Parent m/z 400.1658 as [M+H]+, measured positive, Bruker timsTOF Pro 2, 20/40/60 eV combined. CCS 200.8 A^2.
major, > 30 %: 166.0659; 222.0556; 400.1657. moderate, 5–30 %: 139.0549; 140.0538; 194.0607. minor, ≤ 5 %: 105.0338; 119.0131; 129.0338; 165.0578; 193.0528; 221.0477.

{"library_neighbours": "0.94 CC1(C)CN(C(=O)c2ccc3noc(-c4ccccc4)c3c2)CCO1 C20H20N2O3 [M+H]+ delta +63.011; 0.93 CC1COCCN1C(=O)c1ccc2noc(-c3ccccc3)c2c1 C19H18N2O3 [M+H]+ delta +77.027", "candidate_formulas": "C24H21N3O3 (+0.6 ppm), C21H25ClF3NO (+2.1 ppm), C13H24ClF2N7O3 (-3.0 ppm), C20H27ClFNO4 (-6.9 ppm); 114 CHNOPSFCl formulas within 10 ppm", "formula": "C24H21N3O3", "fragments": "222.0556 C14H8NO2+, 221.0477 C14H7NO2+, 194.0607 C13H8NO+, 166.0659 C12H8N+", "diagnostic_ions": "105.0338 = benzoyl", "smiles": "O=C(Nc1ccccc1N1CCOCC1)c1ccc2noc(-c3ccccc3)c2c1"}
